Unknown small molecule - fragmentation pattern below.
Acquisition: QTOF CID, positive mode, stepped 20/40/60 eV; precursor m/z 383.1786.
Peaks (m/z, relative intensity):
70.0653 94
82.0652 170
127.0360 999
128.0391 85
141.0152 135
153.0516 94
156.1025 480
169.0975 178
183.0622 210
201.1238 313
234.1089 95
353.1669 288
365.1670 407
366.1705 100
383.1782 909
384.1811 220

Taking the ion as [M+H]+, the neutral mass is 383.1786 - 1.0073 = 382.1713 Da.
Formula: C19H24F2N2O4, +2.4 ppm, RDBE 8 (one of 88 candidates at 10 ppm).
With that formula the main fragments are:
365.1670 C19H23F2N2O3+, loss of water (H2O)
353.1669 C18H23F2N2O3+, loss of formaldehyde (CH2O)
201.1238 C9H17N2O3+, loss of C10H8F2O
156.1025 C8H14NO2+, loss of C11H11F2NO2
127.0360 C7H5F2+, loss of C12H20N2O4
Which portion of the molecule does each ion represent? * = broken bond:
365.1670 *CCC(NC1CCCN(CCC(=O)OC)C1=O)C(*)c1ccc(F)c(F)c1
353.1669 *C(=O)CCN1CCCC(NC2CCOC2c2ccc(F)c(F)c2)C1=O
201.1238 *NC1CCCN(CCC(=O)OC)C1=O
127.0360 *C(*)c1ccc(F)c(F)c1
Conclusion: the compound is COC(=O)CCN1CCCC(NC2CCOC2c2ccc(F)c(F)c2)C1=O, formula C19H24F2N2O4.
